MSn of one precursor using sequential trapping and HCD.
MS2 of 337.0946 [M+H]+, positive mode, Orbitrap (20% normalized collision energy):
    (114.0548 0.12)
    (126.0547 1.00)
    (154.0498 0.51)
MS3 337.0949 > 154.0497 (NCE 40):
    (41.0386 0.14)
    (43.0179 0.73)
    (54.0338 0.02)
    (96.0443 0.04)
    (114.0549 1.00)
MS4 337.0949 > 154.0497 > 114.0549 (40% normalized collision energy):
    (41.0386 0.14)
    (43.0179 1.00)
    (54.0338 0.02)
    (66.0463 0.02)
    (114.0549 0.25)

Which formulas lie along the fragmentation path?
C16H18ClN2O4+ -(C9H10ClNO)-> C7H8NO3+ -(C2O)-> C5H8NO2+
Question: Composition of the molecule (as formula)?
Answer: C16H17ClN2O4
Question: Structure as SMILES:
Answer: Cc1cc(COCC(=O)N2CC(C)Oc3ccc(Cl)cc32)no1
Question: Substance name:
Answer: 1-(6-chloro-2-methyl-3,4-dihydro-2H-1,4-benzoxazin-4-yl)-2-[(5-methyl-1,2-oxazol-3-yl)methoxy]ethan-1-one
